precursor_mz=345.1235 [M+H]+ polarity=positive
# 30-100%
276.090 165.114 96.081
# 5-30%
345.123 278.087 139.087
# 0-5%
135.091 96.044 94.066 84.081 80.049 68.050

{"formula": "C16H17ClN6O", "smiles": "Clc1ccccc1-c1nnc(CN2CCCC2Cn2cncn2)o1", "instrument": "Bruker timsTOF Pro 2", "collision_energy": "20/40/60 eV combined", "ccs": "180.5"}
